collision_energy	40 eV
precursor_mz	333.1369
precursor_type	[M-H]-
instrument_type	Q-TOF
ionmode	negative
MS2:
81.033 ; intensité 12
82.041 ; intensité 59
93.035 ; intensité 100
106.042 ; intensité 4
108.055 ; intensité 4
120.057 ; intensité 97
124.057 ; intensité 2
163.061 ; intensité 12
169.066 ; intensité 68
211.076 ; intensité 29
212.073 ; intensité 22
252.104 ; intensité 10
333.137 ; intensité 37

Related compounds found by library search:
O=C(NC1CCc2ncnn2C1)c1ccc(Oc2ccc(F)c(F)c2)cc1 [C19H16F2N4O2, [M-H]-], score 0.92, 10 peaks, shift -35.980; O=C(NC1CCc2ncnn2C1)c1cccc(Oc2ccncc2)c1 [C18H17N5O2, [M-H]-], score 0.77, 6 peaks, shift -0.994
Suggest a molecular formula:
C19H18N4O2
Tentative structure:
O=C(NC1CCc2ncnn2C1)c1ccc(Oc2ccccc2)cc1
